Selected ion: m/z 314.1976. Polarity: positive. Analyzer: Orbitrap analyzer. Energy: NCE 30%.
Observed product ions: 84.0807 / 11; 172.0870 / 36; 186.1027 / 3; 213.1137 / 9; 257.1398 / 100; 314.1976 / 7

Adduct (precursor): [M+H]+
Formula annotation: C17H23N5O
Proposed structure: CN1CCN(c2nc3ccccc3nc2N2CCOCC2)CC1
